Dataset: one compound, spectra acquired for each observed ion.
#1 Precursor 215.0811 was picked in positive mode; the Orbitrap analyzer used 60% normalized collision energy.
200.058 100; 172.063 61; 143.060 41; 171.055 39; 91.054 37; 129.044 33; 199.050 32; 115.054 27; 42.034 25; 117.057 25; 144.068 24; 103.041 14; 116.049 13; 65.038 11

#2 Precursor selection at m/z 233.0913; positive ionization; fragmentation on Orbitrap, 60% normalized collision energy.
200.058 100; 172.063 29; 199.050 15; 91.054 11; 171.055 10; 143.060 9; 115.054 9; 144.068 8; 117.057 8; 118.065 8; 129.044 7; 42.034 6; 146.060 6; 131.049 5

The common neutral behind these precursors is 232.0844 from 215.0811 as [M+H-H2O]+; 232.0840 from 233.0913 as [M+H]+.
Q: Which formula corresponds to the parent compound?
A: C12H12N2O3
Q: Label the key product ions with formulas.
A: from the [M+H]+ precursor, 200.058 C11H8N2O2+; 199.050 C11H7N2O2+; 172.063 C10H8N2O+; 171.055 C10H7N2O+; 91.054 C7H7+
Q: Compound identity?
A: 3-(2-methoxyphenyl)-1-methyl-1H-pyrazole-4-carboxylic acid
Q: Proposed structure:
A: COc1ccccc1-c1nn(C)cc1C(=O)O
